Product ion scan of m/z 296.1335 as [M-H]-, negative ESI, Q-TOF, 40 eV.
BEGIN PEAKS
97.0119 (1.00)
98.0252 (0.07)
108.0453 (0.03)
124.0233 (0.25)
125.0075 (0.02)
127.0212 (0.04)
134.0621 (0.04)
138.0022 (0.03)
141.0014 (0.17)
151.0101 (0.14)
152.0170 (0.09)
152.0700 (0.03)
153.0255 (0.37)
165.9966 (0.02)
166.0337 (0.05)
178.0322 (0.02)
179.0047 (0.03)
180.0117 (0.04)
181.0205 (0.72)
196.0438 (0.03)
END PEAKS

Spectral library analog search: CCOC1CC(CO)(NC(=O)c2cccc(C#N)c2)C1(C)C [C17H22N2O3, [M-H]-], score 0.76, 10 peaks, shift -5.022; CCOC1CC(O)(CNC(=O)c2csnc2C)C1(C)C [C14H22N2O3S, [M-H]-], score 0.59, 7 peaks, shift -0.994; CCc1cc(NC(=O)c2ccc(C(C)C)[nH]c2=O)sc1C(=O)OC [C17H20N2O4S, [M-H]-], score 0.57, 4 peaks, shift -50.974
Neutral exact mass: 297.1399
Which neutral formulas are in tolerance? C15H23NO3S (+3.1 ppm), C13H25F2NS2 (+3.8 ppm), C10H24ClN5OS (+5.9 ppm), C12H21F2NO5 (+6.7 ppm), C10H21F2N5OS (-9.1 ppm); 20 CHNOPSFCl formulas within 10 ppm
Give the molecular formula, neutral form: C15H23NO3S
Label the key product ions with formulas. 181.0205 C8H7NO2S-, 153.0255 C7H7NOS-, 151.0101 C7H5NOS-, 124.0233 C6H6NS-, 97.0119 C5H5S-
Compound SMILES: CCOC1CC(CO)(NC(=O)c2cscc2C)C1(C)C
